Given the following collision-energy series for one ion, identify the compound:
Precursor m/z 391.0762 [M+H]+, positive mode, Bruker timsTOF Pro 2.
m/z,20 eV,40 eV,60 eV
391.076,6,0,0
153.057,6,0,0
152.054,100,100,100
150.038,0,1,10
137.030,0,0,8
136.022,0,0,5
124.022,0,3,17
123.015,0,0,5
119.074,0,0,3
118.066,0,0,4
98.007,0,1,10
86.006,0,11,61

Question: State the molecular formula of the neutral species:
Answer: C16H17F3N2O2S2
Question: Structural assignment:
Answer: O=S(=O)(NC1(c2nccs2)CCCC1)c1ccc(CC(F)(F)F)cc1
